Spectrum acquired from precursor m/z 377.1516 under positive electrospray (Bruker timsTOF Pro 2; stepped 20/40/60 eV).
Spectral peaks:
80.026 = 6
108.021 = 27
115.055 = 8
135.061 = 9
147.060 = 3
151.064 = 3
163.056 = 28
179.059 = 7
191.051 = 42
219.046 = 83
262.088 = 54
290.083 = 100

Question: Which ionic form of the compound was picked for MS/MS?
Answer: [M+H]+
Question: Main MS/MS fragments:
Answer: 290.083 C15H13FNO4+, 262.088 C14H13FNO3+, 219.046 C12H8FO3+
Question: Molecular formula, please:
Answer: C19H21FN2O5
Question: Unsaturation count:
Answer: 10
Question: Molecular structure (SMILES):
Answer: CN(CC(=O)N1CCOCC1)C(=O)c1ccc(COc2ccc(F)cc2)o1
Question: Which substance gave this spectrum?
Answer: 5-[(4-fluorophenoxy)methyl]-N-methyl-N-[2-(morpholin-4-yl)-2-oxoethyl]furan-2-carboxamide
